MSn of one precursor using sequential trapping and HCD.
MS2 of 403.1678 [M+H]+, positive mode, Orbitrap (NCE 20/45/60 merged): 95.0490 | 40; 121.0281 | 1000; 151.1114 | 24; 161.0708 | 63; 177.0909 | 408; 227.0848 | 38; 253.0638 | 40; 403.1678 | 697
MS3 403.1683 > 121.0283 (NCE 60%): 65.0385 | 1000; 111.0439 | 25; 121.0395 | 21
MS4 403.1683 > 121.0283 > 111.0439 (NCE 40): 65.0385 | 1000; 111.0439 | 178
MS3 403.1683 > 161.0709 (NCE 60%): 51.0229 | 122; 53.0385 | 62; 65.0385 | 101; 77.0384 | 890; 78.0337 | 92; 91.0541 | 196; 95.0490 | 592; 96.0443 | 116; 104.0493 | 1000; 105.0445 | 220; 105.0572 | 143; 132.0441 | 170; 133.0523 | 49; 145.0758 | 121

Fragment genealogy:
C21H27N2O4S+ -(C14H22N2O2S)-> C7H5O2+
C21H27N2O4S+ -(C12H18O3S)-> C9H9N2O+
Formula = C21H26N2O4S
Smiles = CCCCOc1ccc(C(=O)Nc2cc(N3CCCS3(=O)=O)ccc2C)cc1
